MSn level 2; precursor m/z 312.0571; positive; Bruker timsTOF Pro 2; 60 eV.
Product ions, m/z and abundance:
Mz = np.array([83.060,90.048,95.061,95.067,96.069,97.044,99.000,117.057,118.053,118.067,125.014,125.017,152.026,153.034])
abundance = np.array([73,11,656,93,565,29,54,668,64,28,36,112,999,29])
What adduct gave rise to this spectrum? [M+H]+
Anyone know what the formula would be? C13H14ClN3O2S
Any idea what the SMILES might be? Cc1c(S(=O)(=O)N2CCc3cc(Cl)ccc32)cnn1C
